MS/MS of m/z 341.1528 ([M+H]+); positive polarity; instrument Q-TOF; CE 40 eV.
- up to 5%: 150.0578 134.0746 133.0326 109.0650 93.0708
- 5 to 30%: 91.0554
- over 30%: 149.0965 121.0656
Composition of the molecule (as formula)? C16H24N2O4S. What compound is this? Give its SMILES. CCC(NC(=O)NCC1CCS(=O)(=O)C1)c1ccc(OC)cc1. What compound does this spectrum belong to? 3-[(1,1-dioxo-1lambda6-thiolan-3-yl)methyl]-1-[1-(4-methoxyphenyl)propyl]urea.
